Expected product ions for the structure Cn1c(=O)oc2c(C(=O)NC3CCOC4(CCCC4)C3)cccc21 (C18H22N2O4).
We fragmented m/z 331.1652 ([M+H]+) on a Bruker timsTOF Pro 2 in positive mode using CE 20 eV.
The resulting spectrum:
Product m/z: 79.0556; 93.0712; 95.0865; 121.1022; 139.1126; 176.0353; 193.0614; 219.0770; 231.0776; 249.0877; 331.1659
intensity: 0.02; 0.06; 0.05; 0.17; 0.28; 0.43; 1.00; 0.53; 0.09; 0.65; 0.44
ion: C6H7+; C7H9+; C7H11+; C9H13+; C9H15O+; C9H6NO3+; C9H9N2O3+; C11H11N2O3+; C12H11N2O3+; C12H13N2O4+; C18H23N2O4+
